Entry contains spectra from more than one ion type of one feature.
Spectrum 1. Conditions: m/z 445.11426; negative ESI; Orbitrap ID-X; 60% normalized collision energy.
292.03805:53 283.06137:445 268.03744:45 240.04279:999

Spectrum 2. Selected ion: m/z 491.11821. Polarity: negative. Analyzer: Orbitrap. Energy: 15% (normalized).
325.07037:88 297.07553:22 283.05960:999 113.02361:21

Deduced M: 446.1215 from 445.11426 as [M-H]-; 446.1200 from 491.11821 as [M+HCOO]-.
FORMULA	C22H22O10
FRAGMENTS	from the [M+HCOO]- precursor, 325.07037 C18H13O6-, 283.05960 C16H11O5-
NP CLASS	Polyketides / Polycyclic aromatic polyketides
SMILES	COc1cc(OC2OC(CO)C(O)C(O)C2O)c2c(c1)C(=O)c1cc(C)cc(O)c1C2=O
NAME	Rheochrysin
